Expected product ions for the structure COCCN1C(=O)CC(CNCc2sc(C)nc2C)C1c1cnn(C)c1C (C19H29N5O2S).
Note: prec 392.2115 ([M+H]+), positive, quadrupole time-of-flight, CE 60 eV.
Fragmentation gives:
163.087:5[C9H11N2O+] 155.064:4[C7H11N2S+] 135.092:40[C8H11N2+] 128.033:7 126.038:100[C6H8NS+] 118.066:3[C8H8N+] 110.061:9[C6H8NO+] 108.082:3[C7H10N+] 107.061:3[C6H7N2+] 94.066:3[C6H8N+] 85.011:45 82.066:4[C5H8N+]
